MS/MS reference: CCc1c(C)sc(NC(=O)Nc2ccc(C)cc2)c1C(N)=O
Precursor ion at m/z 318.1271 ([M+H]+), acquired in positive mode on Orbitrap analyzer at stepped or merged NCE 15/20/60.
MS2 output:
|m/e|norm. int. %|
|-----|-----|
|58.995|3|
|79.054|4|
|106.065|5|
|107.073|9|
|123.026|9|
|125.029|3|
|140.053|8|
|150.037|8|
|168.048|51|
|194.027|7|
|211.054|12|
|301.101|100|
